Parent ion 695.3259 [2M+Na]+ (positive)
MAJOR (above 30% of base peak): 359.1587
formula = C17H24N2O5
fragments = 359.1587 C17H24N2NaO5+
instrument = Bruker timsTOF Pro 2
collision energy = 40 eV
ccs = 247.4
